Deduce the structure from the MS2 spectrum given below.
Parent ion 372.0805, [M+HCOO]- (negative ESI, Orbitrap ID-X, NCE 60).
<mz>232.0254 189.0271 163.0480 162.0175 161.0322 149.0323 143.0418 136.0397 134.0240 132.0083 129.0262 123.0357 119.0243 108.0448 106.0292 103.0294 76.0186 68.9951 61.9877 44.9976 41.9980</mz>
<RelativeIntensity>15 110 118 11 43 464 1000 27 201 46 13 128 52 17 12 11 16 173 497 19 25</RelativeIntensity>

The [M+HCOO]- assignment implies a neutral mass of 372.0805 - 44.9982 = 327.0823 Da.
Formula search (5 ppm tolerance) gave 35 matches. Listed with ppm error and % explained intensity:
C9H13ClF3N7O +0.2 ppm, 98%
C8H13F3N7O2P +0.8 ppm, 99%
C12H9N9O3 -1.6 ppm, 90%
C14H12F3N3O3 -2.4 ppm, 99%
C9H15F2N5O4S +3.1 ppm, 92%
Rather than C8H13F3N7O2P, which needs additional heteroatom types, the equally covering C14H12F3N3O3 is selected (-2.4 ppm, RDBE 9).
Observed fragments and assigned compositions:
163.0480 C6H6F3N2-, loss of C9H7NO5
149.0323 C5H4F3N2-, loss of C10H9NO5
143.0418 C6H5F2N2-, loss of C9H8FNO5
134.0240 C7H4NO2-, loss of C8H9F3N2O3
123.0357 C6H4FN2-, loss of C9H9F2NO5
119.0243 C6H3N2O-, loss of C9H10F3NO4
68.9951 CF3-, loss of C14H13N3O5
Hence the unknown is Cc1cc(C(F)(F)F)nn1CC(=O)Nc1ccc2c(c1)OCO2, corresponding to C14H12F3N3O3.
